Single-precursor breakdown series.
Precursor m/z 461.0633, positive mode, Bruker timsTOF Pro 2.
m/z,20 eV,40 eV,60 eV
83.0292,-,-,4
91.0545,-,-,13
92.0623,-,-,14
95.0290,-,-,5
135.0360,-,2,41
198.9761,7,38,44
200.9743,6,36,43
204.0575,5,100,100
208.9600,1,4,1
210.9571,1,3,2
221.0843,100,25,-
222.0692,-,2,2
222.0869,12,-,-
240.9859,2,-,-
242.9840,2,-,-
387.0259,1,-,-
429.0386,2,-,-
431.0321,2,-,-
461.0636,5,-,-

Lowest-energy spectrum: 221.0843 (C10H10FN4O+) on top. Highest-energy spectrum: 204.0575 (C10H7FN3O+) on top.
{"adduct": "[M+H]+", "formula": "C20H18BrFN4O3", "smiles": "COC(=O)CC(NC(=O)c1nc(C)n(-c2ccc(F)cc2)n1)c1ccc(Br)cc1"}
